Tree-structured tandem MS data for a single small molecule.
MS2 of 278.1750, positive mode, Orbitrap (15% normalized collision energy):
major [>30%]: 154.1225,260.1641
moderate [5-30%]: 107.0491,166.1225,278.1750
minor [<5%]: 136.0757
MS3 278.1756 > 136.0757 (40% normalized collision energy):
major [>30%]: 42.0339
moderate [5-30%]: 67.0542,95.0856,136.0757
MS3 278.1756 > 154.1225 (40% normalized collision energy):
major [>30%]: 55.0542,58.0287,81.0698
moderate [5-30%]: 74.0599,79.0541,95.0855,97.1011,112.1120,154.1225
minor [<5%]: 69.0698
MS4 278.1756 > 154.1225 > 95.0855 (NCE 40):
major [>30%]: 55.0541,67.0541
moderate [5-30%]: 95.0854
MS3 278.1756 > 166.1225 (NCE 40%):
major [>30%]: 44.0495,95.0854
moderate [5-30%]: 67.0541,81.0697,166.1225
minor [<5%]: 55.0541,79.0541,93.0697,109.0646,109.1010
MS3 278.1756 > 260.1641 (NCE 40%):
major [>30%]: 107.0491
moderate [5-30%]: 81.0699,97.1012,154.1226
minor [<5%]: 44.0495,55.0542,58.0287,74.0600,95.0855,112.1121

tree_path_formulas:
C16H24NO3+ -(C8H14O2)-> C8H10NO+
C16H24NO3+ -(C7H8O2)-> C9H16NO+ -(C2H5NO)-> C7H11+
C16H24NO3+ -(C6H8O2)-> C10H16NO+
C16H24NO3+ -(H2O)-> C16H22NO2+
Which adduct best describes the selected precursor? [M+H]+
Based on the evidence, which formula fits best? C16H23NO3
In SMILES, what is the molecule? C1CCCCC1(O)CC(=O)N(C)Cc1ccc(O)cc1
